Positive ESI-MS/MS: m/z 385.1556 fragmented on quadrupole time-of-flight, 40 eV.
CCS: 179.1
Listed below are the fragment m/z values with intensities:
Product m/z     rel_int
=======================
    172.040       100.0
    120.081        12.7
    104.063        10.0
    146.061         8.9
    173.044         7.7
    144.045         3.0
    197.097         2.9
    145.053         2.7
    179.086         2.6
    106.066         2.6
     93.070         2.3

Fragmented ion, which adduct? [M+H]+. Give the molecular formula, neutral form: C24H20N2O3. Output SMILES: O=C(NCc1ccc(COc2ccccc2)cc1)c1c[nH]c(=O)c2ccccc12.
